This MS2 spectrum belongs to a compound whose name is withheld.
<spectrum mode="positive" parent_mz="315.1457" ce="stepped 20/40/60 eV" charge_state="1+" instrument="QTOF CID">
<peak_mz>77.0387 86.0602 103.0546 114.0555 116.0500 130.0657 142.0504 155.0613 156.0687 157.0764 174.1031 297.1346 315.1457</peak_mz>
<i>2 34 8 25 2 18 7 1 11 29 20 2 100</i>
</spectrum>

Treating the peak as [M+H]+ leaves a neutral of 315.1457 - 1.0073 = 314.1384 Da.
10 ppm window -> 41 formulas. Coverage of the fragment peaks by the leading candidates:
C16H18N4O3 +1.7 ppm, 100%
C10H19N8O2P +5.0 ppm, 95%
C9H15FN10O2 +6.6 ppm, 95%
The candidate C16H18N4O3 wins on explained fragment intensity; error +1.7 ppm, RDBE 10.
My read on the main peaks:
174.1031 C10H12N3+, loss of C6H7NO3
157.0764 C10H9N2+, loss of C6H10N2O3
130.0657 C9H8N+, loss of C7H11N3O3
114.0555 C5H8NO2+, loss of C11H11N3O
86.0602 C4H8NO+, loss of C12H11N3O2
Likely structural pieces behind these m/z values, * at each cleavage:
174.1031 *NCc1ccccc1-n1ccnc1
157.0764 *Cc1ccccc1-n1ccnc1
114.0555 *CN1CCOCC1=O
Compound: N-{[2-(1H-imidazol-1-yl)phenyl]methyl}-2-(3-oxomorpholin-4-yl)acetamide. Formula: C16H18N4O3. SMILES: O=C(CN1CCOCC1=O)NCc1ccccc1-n1ccnc1.
